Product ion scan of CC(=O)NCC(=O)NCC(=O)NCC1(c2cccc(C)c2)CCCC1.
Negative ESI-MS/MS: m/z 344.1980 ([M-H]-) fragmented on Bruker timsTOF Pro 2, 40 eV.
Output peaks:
87.056 15 C3H7N2O-
98.025 7 C4H4NO2-
113.035 5 C4H5N2O2-
129.067 4 C5H9N2O2-
142.062 13 C5H8N3O2-
159.117 7 C12H15-
245.167 100 C15H21N2O-
271.144 3 C16H19N2O2-
302.189 85 C17H24N3O2-
344.199 4 C19H26N3O3-
CCS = 188.1
